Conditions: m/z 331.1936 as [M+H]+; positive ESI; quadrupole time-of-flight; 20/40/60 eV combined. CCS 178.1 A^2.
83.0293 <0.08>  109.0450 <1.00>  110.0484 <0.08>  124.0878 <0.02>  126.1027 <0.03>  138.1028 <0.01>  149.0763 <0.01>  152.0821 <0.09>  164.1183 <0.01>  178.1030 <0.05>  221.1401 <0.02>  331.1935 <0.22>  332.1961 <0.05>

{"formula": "C18H23FN4O", "smiles": "Cc1nn(C)c(C)c1NC(=O)CN(Cc1ccc(F)cc1)C1CC1"}
